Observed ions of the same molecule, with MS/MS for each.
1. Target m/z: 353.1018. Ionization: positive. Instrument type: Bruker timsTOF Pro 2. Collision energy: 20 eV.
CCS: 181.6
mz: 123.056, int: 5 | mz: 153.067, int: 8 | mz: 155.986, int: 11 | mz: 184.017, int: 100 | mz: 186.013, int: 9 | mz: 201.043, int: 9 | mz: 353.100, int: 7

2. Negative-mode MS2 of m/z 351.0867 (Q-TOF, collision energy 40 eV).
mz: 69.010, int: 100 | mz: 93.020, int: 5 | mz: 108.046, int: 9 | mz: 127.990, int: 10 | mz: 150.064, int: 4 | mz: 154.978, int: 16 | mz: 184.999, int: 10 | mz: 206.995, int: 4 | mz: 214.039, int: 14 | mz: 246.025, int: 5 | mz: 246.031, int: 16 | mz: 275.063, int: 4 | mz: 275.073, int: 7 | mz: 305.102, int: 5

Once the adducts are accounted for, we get 352.0945 from 353.1018 as [M+H]+, 352.0940 from 351.0867 as [M-H]-.
{"formula": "C15H17ClN4O4", "fragments": "from the [M+H]+ precursor, 201.043 C8H10ClN2O2+, 184.017 C8H7ClNO2+, 155.986 C6H3ClNO2+, 153.067 C7H9N2O2+, 123.056 C6H7N2O+", "smiles": "CCOc1ncc(C(=O)NC2(c3ncon3)CCOCC2)cc1Cl"}
